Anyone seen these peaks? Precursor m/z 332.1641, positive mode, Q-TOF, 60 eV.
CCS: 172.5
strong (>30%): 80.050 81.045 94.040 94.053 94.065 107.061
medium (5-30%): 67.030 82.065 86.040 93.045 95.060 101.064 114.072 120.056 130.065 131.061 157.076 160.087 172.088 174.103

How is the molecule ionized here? [M+H]+. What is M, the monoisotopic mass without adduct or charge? 331.1557. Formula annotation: C15H18FN7O. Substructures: amide; tertiary amine; pyrrolidine; pyrimidine. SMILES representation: n1cccnc1CN1CC(F)CC1CNC(=O)c1nccnc1N.
